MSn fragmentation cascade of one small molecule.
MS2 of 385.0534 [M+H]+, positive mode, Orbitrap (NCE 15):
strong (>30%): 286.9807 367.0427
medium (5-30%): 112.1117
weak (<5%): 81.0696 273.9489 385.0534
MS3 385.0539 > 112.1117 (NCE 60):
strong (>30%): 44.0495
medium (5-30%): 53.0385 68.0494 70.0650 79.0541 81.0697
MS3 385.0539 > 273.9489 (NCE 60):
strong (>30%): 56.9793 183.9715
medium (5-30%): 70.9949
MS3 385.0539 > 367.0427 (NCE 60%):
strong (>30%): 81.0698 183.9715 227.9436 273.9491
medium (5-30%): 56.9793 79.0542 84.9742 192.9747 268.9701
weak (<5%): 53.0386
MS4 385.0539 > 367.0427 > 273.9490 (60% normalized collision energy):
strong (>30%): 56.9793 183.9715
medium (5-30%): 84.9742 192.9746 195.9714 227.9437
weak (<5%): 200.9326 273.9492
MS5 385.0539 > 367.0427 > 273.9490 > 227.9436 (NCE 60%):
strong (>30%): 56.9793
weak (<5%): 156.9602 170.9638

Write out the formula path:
C17H19Cl2N2O2S+ -(C10H5Cl2NO2S)-> C7H14N+
C17H19Cl2N2O2S+ -(H2O)-> C17H17Cl2N2OS+
State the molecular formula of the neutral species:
C17H18Cl2N2O2S
Proposed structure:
c1(-c2ccc(Cl)cc2Cl)nc(C(=O)N(C)CC2(O)CCCC2)cs1
